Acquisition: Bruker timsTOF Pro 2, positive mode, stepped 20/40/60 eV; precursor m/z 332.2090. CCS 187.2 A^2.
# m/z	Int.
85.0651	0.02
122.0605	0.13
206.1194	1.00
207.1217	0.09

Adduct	[M+H]+
Formula	C17H25N5O2
Smiles	Cc1cc(C(=O)NC(C)c2ncnn2C)c(C)n1C1CCCOC1
